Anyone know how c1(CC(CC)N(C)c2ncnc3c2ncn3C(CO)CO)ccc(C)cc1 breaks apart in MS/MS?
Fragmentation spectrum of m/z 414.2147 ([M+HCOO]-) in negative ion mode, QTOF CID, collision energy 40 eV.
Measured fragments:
Dominant, over 30% at m/z 148.0621 294.1733.
Intermediate, 5 to 30% at m/z 174.0806.
